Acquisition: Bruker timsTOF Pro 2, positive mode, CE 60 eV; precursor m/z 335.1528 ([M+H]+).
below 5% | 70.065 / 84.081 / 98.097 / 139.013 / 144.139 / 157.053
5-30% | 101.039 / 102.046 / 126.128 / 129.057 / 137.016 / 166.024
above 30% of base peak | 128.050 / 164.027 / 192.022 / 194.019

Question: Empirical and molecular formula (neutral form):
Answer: C18H23ClN2O2
Question: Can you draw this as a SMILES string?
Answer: CCC1(CO)CCCN(C(=O)c2c(C)[nH]c3ccc(Cl)cc23)C1
Question: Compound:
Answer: [1-(5-chloro-2-methyl-1H-indole-3-carbonyl)-3-ethylpiperidin-3-yl]methanol
